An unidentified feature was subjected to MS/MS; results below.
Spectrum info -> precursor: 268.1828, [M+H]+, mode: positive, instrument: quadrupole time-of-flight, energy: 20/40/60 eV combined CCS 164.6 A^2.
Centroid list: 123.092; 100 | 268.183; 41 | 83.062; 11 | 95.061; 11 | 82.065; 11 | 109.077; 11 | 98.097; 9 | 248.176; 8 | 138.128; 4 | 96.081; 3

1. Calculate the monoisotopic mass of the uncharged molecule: 267.1747
2. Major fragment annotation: 248.176 C14H22N3O+, 138.128 C9H16N+, 109.077 C6H9N2+, 98.097 C6H12N+, 83.062 C4H7N2+, 82.065 C5H8N+
3. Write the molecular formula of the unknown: C14H22FN3O
4. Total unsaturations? 5
5. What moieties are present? amide, piperidine, pyrazole
6. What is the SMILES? Cn1cc(C(C)(C)C(=O)N2CCCC(C)(F)C2)cn1
